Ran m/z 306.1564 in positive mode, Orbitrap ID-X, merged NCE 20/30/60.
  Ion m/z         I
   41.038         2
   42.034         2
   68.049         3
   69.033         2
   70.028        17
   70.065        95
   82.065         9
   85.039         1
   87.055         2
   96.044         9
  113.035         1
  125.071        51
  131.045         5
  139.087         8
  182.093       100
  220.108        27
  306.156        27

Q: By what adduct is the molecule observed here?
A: [M+H]+
Q: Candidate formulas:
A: C14H19N5O3 (+1.1 ppm), C11H23ClF3N3O (+3.1 ppm), C12H24N3O4P (-4.3 ppm), C13H24ClN3O3 (-4.9 ppm); 10 CHNOPSFCl formulas within 5 ppm
Q: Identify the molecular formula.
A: C14H19N5O3
Q: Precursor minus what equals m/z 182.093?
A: C6H8N2O
Q: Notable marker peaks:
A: 70.065 = pyrrolinium (proline/pyrrolidine immonium)
Q: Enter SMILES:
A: C1C(Oc2nc(C)cc(C)n2)CCN1C(=O)N1CCNC1=O
